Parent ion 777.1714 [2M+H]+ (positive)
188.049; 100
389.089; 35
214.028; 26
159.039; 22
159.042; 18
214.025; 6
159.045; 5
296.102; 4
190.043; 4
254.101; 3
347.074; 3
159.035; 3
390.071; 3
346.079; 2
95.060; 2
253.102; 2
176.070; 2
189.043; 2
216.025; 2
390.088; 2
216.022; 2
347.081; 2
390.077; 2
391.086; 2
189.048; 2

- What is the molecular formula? C15H15F3N4O3S
- Assign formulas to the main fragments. 188.049 C6H10N3O2S+; 159.042 C8H6F3+
- Functional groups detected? sulfonamide; urea; benzene ring; pyridine; trifluoromethyl
- Annotated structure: CNS(=O)(=O)c1ccc(NC(=O)NCc2cccc(C(F)(F)F)c2)nc1
- Compound: 3-[5-(methylsulfamoyl)pyridin-2-yl]-1-{[3-(trifluoromethyl)phenyl]methyl}urea
- Instrument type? Bruker timsTOF Pro 2
- Which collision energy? 60 eV
